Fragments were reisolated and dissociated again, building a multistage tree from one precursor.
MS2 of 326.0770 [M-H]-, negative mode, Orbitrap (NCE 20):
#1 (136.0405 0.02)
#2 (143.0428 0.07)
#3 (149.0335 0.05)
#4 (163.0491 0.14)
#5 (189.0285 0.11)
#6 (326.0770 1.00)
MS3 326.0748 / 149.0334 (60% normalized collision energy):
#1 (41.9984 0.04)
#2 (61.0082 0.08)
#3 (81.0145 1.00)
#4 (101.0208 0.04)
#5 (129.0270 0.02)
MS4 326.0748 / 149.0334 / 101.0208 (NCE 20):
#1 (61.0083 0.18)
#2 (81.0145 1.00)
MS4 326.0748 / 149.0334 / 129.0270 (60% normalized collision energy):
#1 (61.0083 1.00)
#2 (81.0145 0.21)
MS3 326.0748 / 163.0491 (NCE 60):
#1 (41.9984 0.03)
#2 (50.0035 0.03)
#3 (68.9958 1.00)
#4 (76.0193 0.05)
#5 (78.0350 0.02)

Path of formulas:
C14H11F3N3O3-, minus C9H7NO3 gives C5H4F3N2-, minus FHN2 gives C5H3F2-
C14H11F3N3O3-, minus C9H7NO3 gives C5H4F3N2-, minus FH gives C5H3F2N2-
C14H11F3N3O3-, minus C8H5NO3 gives C6H6F3N2-
Molecular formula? C14H12F3N3O3. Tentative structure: Cc1cc(C(F)(F)F)nn1CC(=O)Nc1ccc2c(c1)OCO2.
